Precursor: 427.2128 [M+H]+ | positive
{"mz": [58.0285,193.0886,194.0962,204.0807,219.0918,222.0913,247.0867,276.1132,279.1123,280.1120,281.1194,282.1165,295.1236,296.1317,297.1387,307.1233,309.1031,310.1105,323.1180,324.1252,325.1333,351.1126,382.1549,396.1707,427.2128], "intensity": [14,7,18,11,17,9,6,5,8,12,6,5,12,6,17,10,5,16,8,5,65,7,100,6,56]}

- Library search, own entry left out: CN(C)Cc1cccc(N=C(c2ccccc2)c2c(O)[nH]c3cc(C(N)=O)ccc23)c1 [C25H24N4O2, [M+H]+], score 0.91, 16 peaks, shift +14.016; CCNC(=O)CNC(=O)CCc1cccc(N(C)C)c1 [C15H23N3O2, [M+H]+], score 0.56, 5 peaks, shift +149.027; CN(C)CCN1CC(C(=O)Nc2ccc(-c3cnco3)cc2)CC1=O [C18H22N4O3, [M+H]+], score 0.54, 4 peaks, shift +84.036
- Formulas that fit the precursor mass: C26H26N4O2 (-0.1 ppm), C21H26F4N4O (+2.9 ppm), C16H32F5N2O3P (-3.6 ppm), C25H31ClN2O2 (-4.4 ppm), C13H30F4N6O3S (+4.5 ppm); 61 CHNOPSFCl formulas within 5 ppm
- State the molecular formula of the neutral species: C26H26N4O2
- How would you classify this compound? Indolecarboxylic acids and derivatives
- Proposed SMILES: c1ccc(CN(C)C)cc1N=C(c1ccccc1)c1c(O)[nH]c2cc(C(=O)NC)ccc12
- Putative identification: MEK inhibitor
- Instrument: Orbitrap ID-X
- Which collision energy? stepped or merged NCE 20/30/60
